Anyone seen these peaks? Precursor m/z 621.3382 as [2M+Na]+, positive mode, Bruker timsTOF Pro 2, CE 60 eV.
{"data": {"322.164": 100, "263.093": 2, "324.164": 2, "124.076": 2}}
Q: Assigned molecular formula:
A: C16H21N5O
Q: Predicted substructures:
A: amide; nitrile; pyrrolidine
Q: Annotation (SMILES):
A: N#Cc1nccnc1NC1CCN(C(=O)C2CCCCC2)C1
